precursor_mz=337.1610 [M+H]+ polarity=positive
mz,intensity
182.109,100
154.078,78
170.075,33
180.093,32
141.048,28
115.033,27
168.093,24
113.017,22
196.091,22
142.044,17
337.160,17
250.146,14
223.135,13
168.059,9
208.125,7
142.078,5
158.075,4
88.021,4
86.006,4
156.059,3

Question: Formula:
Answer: C15H21FN6S
Question: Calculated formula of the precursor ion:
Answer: C15H22FN6S+
Question: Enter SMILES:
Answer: c1nc(CC)c(F)c(N2CCCN(c3nc(CC)ns3)CC2)n1
Question: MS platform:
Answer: Bruker timsTOF Pro 2
Question: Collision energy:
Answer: 40 eV
Question: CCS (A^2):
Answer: 169.8
